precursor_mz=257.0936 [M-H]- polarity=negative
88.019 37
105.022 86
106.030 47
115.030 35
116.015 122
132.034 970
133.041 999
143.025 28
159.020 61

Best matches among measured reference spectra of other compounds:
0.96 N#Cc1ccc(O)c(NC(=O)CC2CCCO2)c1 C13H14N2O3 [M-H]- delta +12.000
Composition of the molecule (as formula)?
C14H14N2O3
Fragment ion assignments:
159.020 C8H3N2O2-; 133.041 C7H5N2O-; 132.034 C7H4N2O-; 116.015 C7H2NO-; 105.022 C6H3NO-
What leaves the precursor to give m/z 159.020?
C6H10O
Proposed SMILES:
N#Cc1ccc(O)c(NC(=O)C2CC3CCC2O3)c1
Instrument:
Bruker timsTOF Pro 2
Energy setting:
60 eV
CCS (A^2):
161.4
